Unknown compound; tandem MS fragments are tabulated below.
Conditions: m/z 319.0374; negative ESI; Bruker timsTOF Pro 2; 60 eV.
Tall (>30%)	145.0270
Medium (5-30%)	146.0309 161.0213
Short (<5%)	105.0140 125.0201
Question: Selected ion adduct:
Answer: [M-H]-
Question: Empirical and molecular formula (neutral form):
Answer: C12H11F3N2O3S
Question: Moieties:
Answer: sulfonamide, benzene ring, trifluoromethyl
Question: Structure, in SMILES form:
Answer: Cc1noc(C)c1NS(=O)(=O)c1cccc(C(F)(F)F)c1
